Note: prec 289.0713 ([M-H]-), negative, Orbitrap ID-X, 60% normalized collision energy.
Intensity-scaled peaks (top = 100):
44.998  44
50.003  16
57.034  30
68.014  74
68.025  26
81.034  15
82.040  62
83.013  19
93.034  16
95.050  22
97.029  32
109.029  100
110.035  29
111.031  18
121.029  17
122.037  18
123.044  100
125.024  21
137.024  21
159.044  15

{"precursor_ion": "C15H13O6-", "formula": "C15H14O6", "rdbe": "9", "np_class": "Shikimates and Phenylpropanoids; Flavonoids; Flavan-3-ols", "groups": "phenol; alcohol; benzene ring", "name": "(+)-catechin", "smiles": "Oc1cc(O)c2c(c1)OC(c1ccc(O)c(O)c1)C(O)C2", "reported_from": "Camellia sinensis, Vitis vinifera, Malus pumila, Malus domestica and 506 more"}
